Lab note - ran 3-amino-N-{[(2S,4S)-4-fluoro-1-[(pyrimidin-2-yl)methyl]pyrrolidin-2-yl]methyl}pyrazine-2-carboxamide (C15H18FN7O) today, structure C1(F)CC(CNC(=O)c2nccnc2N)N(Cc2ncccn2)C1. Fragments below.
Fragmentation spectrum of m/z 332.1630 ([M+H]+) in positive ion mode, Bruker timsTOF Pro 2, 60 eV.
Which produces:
```
67.030  0.16
80.050  1.00 C5H6N+
81.045  0.31 C4H5N2+
82.065  0.16 C5H8N+
86.040  0.12 C4H5FN+
93.045  0.26 C5H5N2+
94.040  0.74 C4H4N3+
94.053  0.45
94.065  0.37 C6H8N+
95.060  0.17 C5H7N2+
101.064  0.21 C5H8FN+
107.061  0.76 C6H7N2+
114.072  0.19 C6H9FN+
131.061  0.13 C8H7N2+
157.076  0.14 C10H9N2+
172.088  0.12
```
